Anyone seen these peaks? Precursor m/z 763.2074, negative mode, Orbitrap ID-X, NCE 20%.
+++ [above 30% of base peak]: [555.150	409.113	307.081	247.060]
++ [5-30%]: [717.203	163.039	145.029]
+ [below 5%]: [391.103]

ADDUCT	[M+HCOO]-
FORMULA	C34H38O17
FRAGMENTS	555.150 C28H27O12-; 409.113 C19H21O10-; 307.081 C15H15O7-
DIAGNOSTIC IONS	163.039 = coumarate
CLASS	Organooxygen compounds
SMILES	COc1cc(-c2c(C)cc(OC3OC(CO)C(O)C(O)C3O)cc2OC2OC(CO)C(O)C(O)C2OC(=O)C=Cc2ccc(O)cc2)oc(=O)c1
NAME	Aloenin B
MAIN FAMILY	Asphodelaceae
